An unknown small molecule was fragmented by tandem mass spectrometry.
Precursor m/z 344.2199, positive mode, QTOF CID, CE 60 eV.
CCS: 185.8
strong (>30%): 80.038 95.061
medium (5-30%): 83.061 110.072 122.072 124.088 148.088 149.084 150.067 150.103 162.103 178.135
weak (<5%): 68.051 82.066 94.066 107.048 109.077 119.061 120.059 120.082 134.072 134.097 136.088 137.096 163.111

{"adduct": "[M+H]+", "neutral_mass": "343.2121", "precursor_ion": "C17H26N7O+", "fragments": "162.103 C9H12N3+; 150.067 C7H8N3O+; 148.088 C8H10N3+; 124.088 C6H10N3+; 122.072 C6H8N3+; 110.072 C5H8N3+; 95.061 C5H7N2+; 80.038 C4H4N2+", "formula": "C17H25N7O", "rdbe": "9", "groups": "amide, aniline nitrogen, piperidine, pyrazole", "smiles": "Cc1cc(N2CCCC(NC(=O)c3cnc(N(C)C)cn3)C2)n(C)n1"}
